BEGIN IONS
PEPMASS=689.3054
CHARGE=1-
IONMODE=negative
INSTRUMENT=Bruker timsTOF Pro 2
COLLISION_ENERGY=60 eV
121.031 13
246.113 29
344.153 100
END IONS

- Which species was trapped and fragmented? [2M-H]-
- Suggest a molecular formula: C19H23NO5
- Main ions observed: 344.153 C19H22NO5-, 246.113 C14H16NO3-, 121.031 C7H5O2-
- Which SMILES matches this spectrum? O=C(O)C1CCC(C(=O)N(Cc2ccc3c(c2)OCO3)CC2CC2)C1
- Which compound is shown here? rac-(1R,3S)-3-{[(1,3-dioxaindan-5-yl)methyl](cyclopropylmethyl)carbamoyl}cyclopentane-1-carboxylic acid
